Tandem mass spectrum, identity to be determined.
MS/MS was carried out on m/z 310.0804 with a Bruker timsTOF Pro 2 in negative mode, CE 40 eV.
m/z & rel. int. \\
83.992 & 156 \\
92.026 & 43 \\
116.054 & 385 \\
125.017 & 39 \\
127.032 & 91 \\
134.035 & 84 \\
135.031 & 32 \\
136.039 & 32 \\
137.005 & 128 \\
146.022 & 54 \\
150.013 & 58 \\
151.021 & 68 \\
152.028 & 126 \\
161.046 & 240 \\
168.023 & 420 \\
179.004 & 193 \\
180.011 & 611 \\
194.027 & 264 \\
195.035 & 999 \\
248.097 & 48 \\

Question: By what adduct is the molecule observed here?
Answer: [M-H]-
Question: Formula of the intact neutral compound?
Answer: C12H17N5OS2
Question: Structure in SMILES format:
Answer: CN(Cc1nccs1)C(=O)Nc1nnc(C(C)(C)C)s1
